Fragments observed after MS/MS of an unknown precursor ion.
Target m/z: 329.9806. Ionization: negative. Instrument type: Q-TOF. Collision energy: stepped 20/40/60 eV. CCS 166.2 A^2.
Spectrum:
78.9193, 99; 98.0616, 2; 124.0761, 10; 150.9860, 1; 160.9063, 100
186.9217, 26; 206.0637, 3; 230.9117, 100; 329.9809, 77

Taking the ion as [M-H]-, the neutral mass is 329.9806 + 1.0073 = 330.9879 Da.
The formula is C12H14BrNO3S (+0.3 ppm, RDBE 6).
Fragment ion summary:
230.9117 C7H4BrO2S-, loss of C5H9NO
206.0637 C11H12NOS-, loss of CHBrO2
186.9217 C6H4BrS-, loss of C6H9NO3
160.9063 C4H2BrS-, loss of C8H11NO3
124.0761 C7H10NO-, loss of C5H3BrO2S
78.9193 Br-, loss of C12H13NO3S; bromide
Fragment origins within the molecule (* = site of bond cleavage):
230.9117 *C(Cc1sccc1Br)C(=O)O
206.0637 *c1ccsc1CC(*)NC(=O)C1CC1C
186.9217 *C(*)Cc1sccc1Br
160.9063 *c1sccc1Br
Pretty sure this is CC1CC1C(=O)NC(Cc1sccc1Br)C(=O)O - formula checks out as C12H14BrNO3S.
